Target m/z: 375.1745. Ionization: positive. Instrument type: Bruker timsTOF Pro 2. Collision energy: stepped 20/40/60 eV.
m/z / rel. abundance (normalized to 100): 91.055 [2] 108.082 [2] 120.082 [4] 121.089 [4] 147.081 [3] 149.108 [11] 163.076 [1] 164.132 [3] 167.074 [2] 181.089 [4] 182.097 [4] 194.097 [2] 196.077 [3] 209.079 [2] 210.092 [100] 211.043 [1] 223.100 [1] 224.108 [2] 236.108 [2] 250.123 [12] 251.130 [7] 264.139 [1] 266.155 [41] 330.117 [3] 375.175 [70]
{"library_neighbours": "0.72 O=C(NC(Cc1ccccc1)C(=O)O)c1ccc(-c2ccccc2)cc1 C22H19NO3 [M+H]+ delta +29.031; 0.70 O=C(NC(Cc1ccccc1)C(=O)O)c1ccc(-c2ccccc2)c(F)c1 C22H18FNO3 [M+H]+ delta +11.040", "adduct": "[M+H]+", "formula": "C20H26N2O3S", "fragments": "149.108 C9H13N2+, 121.089 C8H11N+, 120.082 C8H10N+", "rdbe": "9", "smiles": "Cc1ccc(NS(=O)(=O)c2ccc3c(c2)CC(C)(C)O3)c(CN(C)C)c1"}
